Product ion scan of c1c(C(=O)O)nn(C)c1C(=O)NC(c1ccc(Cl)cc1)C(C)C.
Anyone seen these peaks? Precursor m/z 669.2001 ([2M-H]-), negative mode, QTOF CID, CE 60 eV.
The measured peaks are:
#1 [125.0356, 100] [C5H5N2O2-]
#2 [263.0951, 26]
#3 [110.0124, 14]
#4 [97.0407, 11] [C4H5N2O-]
#5 [247.0513, 9]
#6 [81.0458, 7] [C4H5N2-]
#7 [208.0532, 7] [C11H11ClNO-]
